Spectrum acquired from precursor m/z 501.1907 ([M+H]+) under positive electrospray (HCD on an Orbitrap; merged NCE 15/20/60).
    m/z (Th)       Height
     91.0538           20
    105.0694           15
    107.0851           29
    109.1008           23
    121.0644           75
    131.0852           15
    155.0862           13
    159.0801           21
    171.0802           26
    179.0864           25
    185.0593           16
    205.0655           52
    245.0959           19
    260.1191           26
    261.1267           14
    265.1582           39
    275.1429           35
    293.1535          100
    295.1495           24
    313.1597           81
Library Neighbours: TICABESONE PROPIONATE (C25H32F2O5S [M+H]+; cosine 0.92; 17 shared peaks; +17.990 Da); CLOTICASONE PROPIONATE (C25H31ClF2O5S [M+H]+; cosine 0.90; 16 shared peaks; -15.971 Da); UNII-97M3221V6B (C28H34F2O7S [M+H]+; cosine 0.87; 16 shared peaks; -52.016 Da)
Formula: C25H31F3O5S
Precursor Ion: C25H32F3O5S+
Class: Steroid esters
Name: Fluticasone propionate
Smiles: FC12C(O)CC3(C)C(CC(C)C3(OC(=O)CC)C(=O)SCF)C1CC(F)C1=CC(=O)C=CC12C
